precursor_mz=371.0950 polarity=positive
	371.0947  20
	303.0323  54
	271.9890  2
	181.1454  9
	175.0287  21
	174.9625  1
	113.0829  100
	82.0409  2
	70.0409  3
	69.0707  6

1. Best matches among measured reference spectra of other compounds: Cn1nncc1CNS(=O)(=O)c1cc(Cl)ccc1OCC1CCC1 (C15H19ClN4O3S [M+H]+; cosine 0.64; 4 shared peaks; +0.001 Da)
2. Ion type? [M+H]+
3. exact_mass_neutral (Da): 370.0866
4. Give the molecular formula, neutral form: C15H19ClN4O3S
5. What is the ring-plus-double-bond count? 8
6. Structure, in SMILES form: CN(Cc1nnc[nH]1)S(=O)(=O)c1cc(Cl)ccc1OCCC1CC1
7. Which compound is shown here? 5-chloro-2-(2-cyclopropylethoxy)-N-methyl-N-[(4H-1,2,4-triazol-3-yl)methyl]benzene-1-sulfonamide
8. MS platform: Bruker timsTOF Pro 2
9. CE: 20 eV
